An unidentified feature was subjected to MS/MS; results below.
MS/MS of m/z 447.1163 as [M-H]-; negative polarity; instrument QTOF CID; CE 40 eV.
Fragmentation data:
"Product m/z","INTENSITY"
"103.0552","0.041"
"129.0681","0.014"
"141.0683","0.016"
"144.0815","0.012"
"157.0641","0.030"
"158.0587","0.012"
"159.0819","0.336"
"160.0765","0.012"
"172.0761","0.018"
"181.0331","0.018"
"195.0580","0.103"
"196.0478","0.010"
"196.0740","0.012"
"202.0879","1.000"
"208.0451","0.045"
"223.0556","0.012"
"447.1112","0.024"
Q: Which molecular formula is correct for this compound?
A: C22H25ClN2O4S
Q: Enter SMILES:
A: C1CC(C(=O)N2CCc3c(cccc3S(=O)(=O)NC)C2)(c2ccccc2Cl)CCO1
Q: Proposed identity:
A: 2-[4-(2-chlorophenyl)oxane-4-carbonyl]-N-methyl-1,2,3,4-tetrahydroisoquinoline-5-sulfonamide
